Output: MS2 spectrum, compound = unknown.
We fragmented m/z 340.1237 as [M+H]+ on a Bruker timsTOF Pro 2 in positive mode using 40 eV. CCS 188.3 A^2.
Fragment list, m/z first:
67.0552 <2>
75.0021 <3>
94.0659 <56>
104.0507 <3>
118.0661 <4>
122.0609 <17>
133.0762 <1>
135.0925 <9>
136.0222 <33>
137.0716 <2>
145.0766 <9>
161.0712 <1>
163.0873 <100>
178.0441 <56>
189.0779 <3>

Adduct [M+H]+ -> M = 340.1237 - 1.0073 = 339.1164 Da
Accurate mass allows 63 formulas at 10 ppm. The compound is C17H17N5OS (+3.1 ppm, 12 rings plus double bonds).
Here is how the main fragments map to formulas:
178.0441 C8H8N3S+, loss of C9H10N2O
163.0873 C9H11N2O+, loss of C8H7N3S
145.0766 C9H9N2+, loss of C8H9N3OS
135.0925 C8H11N2+, loss of C9H7N3OS
118.0661 C8H8N+, loss of C9H10N4OS
Suggested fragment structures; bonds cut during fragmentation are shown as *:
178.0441 *Nc1nc(-c2ccccc2)ns1
163.0873 *C(=O)c1cnc(C)nc1C(C)C
135.0925 *c1cnc(C)nc1C(C)C
Name: 2-methyl-N-(3-phenyl-1,2,4-thiadiazol-5-yl)-4-(propan-2-yl)pyrimidine-5-carboxamide; Formula: C17H17N5OS; SMILES: c1(C(=O)Nc2nc(-c3ccccc3)ns2)cnc(C)nc1C(C)C
